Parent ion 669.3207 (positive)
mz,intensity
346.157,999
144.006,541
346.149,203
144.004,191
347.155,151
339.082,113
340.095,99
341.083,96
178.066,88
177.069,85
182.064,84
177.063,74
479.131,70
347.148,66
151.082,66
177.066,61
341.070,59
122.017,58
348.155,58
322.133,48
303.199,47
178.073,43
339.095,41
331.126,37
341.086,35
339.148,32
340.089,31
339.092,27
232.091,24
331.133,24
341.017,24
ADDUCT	[2M+Na]+
NEUTRAL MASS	323.1645
FORMULA	C16H22FN3O3
FRAGMENTS	177.066 C9H9N2O2+, 177.063 C7H10N2NaO2+
GROUPS	lactam; methoxy; urea; benzene ring; aryl fluoride
SMILES	COc1ccc(F)cc1C(C)NC(=O)NC1C(=O)NCCC1C
INSTRUMENT	Bruker timsTOF Pro 2
COLLISION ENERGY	60 eV
CCS	251.0
